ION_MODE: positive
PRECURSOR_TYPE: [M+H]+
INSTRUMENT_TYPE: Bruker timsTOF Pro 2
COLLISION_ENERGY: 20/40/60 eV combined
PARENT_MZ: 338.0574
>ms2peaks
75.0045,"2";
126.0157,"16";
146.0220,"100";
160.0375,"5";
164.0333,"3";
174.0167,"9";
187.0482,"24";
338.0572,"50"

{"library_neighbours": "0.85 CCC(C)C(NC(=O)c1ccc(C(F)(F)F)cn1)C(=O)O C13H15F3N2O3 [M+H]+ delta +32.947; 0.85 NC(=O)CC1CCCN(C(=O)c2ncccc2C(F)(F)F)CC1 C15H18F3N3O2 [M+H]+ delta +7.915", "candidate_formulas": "C10H8FN9O2S (-1.3 ppm), C15H10F3N3OS (+1.4 ppm), C8H7F4N9S (+5.9 ppm), C8H15F3N3O4PS (+8.4 ppm), C8H11F4N3O7 (-9.5 ppm); 100 CHNOPSFCl formulas within 10 ppm", "formula": "C15H10F3N3OS", "rdbe": "11", "smiles": "CN(C(=O)c1ccc(C(F)(F)F)cn1)c1nc2ccccc2s1"}
